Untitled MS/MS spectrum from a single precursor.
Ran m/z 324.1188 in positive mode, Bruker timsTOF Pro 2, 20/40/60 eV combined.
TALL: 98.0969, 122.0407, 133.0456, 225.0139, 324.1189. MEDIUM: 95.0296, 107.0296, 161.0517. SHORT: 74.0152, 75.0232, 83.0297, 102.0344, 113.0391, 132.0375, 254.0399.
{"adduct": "[M+H]+", "neutral_mass": "323.1104", "precursor_ion": "C15H19FN3O2S+", "formula": "C15H18FN3O2S", "rdbe": "8", "smiles": "CCC1CCN(S(=O)(=O)c2cnn(-c3ccccc3F)c2)C1"}
